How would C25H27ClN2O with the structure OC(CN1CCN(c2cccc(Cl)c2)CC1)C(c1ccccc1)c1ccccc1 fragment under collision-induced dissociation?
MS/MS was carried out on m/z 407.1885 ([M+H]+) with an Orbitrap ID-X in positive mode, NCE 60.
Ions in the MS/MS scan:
peaks = [(70.0648, 62), (138.0104, 18), (152.0619, 14), (154.0416, 12), (165.0698, 16), (166.0418, 45), (167.0855, 100), (194.0606, 16)]
